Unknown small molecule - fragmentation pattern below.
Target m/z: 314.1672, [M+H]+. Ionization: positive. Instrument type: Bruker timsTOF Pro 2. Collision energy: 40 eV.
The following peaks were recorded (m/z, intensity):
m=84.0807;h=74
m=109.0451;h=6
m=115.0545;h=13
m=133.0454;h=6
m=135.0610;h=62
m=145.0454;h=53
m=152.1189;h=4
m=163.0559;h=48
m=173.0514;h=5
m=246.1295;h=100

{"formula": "C18H20FN3O", "smiles": "O=C(C1CC1c1cccc(F)c1)N1CCCC1Cn1cccn1"}
